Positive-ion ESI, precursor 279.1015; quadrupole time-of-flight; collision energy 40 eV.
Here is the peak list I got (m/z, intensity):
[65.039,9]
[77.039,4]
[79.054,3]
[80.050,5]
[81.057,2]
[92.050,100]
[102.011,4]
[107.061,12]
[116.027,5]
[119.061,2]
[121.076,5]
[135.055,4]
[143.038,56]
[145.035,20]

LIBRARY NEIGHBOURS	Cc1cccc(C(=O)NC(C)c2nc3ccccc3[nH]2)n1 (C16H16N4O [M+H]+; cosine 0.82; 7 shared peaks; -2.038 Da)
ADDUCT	[M+H]+
NEUTRAL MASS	278.0934
FORMULA	C13H15ClN4O
SMILES	c1(CNC(=O)Cn2nc(C)c(Cl)c2C)cccnc1
